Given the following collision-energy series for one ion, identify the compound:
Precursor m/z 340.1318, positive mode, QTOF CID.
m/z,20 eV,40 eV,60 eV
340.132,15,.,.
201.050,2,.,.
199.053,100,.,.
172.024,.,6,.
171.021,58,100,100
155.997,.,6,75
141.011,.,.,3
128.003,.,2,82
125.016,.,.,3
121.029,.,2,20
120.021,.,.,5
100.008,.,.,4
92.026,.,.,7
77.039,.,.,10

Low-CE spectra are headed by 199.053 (C10H12ClO2+); high-CE spectra are headed by 171.021 (C8H8ClO2+).
Adduct: [M+H]+
Formula: C17H22ClNO4
Smiles: CCOc1c(Cl)cc(CNC(=O)C2CC23CCOC3)cc1OC
